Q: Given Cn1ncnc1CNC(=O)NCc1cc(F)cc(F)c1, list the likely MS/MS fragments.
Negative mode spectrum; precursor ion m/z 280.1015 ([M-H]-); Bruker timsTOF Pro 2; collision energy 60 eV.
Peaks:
strong (>30%): 93.0148 [C6H2F-] 113.0205 [C6H3F2-]
medium (5-30%): 73.0090
